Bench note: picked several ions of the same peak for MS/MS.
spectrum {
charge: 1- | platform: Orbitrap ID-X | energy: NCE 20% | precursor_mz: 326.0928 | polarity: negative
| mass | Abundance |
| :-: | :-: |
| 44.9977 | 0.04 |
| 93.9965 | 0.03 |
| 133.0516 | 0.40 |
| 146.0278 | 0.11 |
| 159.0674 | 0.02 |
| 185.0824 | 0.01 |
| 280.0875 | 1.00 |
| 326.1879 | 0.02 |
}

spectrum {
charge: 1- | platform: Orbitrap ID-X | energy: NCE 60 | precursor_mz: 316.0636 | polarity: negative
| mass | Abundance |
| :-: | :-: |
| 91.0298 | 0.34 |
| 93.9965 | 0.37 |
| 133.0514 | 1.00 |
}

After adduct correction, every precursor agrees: 281.0946 from 326.0928 as [M+HCOO]-, 281.0942 from 316.0636 as [M+Cl]-.
Formula	C11H15N5O2S
Fragments	from the [M+Cl]- precursor, 133.0514 C6H5N4-, 93.9965 CH4NO2S-
Smiles	CS(=O)(=O)NC1CC(Nc2ncnc3[nH]ccc23)C1
